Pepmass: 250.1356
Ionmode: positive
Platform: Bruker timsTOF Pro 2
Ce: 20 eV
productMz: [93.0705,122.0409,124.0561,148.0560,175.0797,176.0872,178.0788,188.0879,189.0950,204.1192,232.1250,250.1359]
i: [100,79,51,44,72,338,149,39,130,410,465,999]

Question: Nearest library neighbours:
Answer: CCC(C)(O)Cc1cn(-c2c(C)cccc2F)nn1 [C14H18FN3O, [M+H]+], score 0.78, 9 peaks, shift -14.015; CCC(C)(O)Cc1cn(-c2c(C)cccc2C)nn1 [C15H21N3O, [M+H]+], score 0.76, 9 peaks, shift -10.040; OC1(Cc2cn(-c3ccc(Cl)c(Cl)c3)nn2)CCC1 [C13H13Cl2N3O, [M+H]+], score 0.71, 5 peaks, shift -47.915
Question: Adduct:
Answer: [M+H]+
Question: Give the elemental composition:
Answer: C13H16FN3O
Question: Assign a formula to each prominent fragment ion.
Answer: 232.1250 C13H15FN3+, 178.0788 C9H9FN3+
Question: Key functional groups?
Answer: alcohol, benzene ring, aryl fluoride
Question: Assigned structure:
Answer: CCC(C)(O)Cc1cn(-c2ccccc2F)nn1
Question: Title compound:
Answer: 1-[1-(2-fluorophenyl)-1H-1,2,3-triazol-4-yl]-2-methylbutan-2-ol
